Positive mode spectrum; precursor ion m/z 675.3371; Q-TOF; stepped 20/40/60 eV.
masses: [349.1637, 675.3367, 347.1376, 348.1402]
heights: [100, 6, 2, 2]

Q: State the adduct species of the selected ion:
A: [2M+Na]+
Q: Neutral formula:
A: C18H22N4O2
Q: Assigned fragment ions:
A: 349.1637 C18H22N4NaO2+
